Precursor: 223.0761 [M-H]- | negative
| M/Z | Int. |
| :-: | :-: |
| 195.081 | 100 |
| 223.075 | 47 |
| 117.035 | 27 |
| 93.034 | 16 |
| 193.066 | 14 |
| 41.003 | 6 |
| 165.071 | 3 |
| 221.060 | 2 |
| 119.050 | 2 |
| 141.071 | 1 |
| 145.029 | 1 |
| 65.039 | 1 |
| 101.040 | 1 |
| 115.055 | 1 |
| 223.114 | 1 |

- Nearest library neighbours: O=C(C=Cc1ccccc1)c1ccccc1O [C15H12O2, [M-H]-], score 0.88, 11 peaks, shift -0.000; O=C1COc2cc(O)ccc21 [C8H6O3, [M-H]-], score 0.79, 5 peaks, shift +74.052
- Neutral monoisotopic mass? 224.0837
- What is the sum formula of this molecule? C15H12O2
- Can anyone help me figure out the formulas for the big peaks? 195.081 C14H11O-; 117.035 C8H5O-; 93.034 C6H5O-
- Functional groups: ketone; phenol; benzene ring
- Canonical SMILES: c1ccc(C=CC(=O)c2ccccc2)c(O)c1
- Which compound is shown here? 2-Hydroxychalcone
- Which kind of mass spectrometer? Orbitrap ID-X, MSn scans merged into one pseudo-MS2
- Energy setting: stepped or merged NCE 20/40/45/60
